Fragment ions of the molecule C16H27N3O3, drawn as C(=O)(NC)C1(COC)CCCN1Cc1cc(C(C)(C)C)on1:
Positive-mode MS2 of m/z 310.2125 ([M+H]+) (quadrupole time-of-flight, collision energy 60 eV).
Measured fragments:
above 30% of base peak:
98.0606 [C5H8NO+]
5-30%:
126.0920 [C7H12NO+]; 96.0811 [C6H10N+]; 114.0921 [C6H12NO+]; 82.0658 [C5H8N+]; 70.0662 [C4H8N+]; 113.0842 [C6H11NO+]; 94.0656 [C6H8N+]; 95.0731 [C6H9N+]; 133.0769 [C8H9N2+]; 80.0503 [C5H6N+]
below 5%:
163.0869 [C9H11N2O+]
Collision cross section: 179.3
